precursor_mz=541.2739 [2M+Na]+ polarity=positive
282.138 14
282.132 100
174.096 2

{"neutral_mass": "259.1433", "formula": "C13H17N5O", "fragments": "282.132 C13H17N5NaO+", "rdbe": "8", "instrument": "Bruker timsTOF Pro 2", "collision_energy": "stepped 20/40/60 eV", "ccs": "243.2"}
